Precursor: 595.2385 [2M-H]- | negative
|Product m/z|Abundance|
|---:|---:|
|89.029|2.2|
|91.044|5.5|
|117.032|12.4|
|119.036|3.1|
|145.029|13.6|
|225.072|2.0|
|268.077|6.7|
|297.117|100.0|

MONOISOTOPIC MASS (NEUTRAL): 298.1230. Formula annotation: C16H15FN4O. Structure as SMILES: CCN(Cc1cccc(F)c1)C(=O)c1cccc2nn[nH]c12. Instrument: Bruker timsTOF Pro 2. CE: 60 eV.
